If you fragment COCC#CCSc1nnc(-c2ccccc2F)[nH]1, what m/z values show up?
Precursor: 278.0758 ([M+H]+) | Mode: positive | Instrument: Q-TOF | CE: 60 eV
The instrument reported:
74.0159 8
75.0239 16
95.0297 18 C6H4F+
98.0070 8
102.0344 64
109.0327 20
121.0330 15
122.0062 8
122.0407 100
130.0406 13
133.0459 11
136.0434 24
